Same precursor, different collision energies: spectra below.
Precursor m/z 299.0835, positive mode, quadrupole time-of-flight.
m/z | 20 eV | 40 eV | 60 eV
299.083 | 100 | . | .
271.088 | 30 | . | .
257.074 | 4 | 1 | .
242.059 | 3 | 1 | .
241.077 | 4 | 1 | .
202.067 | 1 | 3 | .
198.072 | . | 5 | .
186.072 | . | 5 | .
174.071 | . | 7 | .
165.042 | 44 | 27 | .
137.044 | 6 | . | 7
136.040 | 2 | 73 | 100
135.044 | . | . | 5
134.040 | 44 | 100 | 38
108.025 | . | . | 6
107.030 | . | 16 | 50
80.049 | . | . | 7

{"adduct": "[M+H]+", "fragments": "271.088 C15H12FN2O2+, 165.042 C8H7NO3+, 134.040 C8H5FN+, 107.030 C7H4F+", "formula": "C16H11FN2O3", "smiles": "C(#N)c1ccc(F)cc1COc1cccc2c1NC(=O)CO2"}
